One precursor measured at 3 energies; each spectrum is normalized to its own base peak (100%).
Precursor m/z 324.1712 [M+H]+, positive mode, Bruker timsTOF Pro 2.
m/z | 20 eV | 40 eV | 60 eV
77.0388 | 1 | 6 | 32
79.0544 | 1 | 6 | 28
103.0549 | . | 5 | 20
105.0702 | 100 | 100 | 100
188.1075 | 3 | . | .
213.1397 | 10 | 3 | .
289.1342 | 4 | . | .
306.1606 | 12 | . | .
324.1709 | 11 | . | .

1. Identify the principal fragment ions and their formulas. 306.1606 C19H20N3O+, 105.0702 C8H9+, 103.0549 C8H7+, 79.0544 C6H7+, 77.0388 C6H5+
2. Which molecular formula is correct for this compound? C19H21N3O2
3. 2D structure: Cc1ccccc1CNc1ccccc1NC(=O)C1CCC(=O)N1
